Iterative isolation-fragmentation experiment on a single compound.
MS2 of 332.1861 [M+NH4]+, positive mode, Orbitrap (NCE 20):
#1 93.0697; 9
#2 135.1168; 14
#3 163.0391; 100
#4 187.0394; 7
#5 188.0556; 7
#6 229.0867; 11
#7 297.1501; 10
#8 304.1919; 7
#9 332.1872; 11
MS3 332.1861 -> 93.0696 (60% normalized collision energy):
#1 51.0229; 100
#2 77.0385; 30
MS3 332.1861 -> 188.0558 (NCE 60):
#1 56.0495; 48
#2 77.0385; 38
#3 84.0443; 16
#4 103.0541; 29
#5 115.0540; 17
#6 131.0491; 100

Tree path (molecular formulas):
C19H26NO4+ -(C12H17NO4)-> C7H9+
Formula: C19H22O4
Np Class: Shikimates and Phenylpropanoids > Coumarins
Smiles: c1cc2ccc(OCC=C(C)CC(O)C=C(C)C)cc2oc1=O
Name: Anisocoumarin h
Main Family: Rutaceae
